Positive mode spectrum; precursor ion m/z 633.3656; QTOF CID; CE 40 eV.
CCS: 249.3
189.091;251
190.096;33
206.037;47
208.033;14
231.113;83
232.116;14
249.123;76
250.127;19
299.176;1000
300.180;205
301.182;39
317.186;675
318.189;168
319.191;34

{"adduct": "[2M+H]+", "formula": "C18H24N2O3", "fragments": "317.186 C18H25N2O3+, 299.176 C18H23N2O2+, 189.091 C12H13O2+", "smiles": "O=C1CCCC(CNC(=O)c2cccc(OC3CCCC3)c2)N1"}
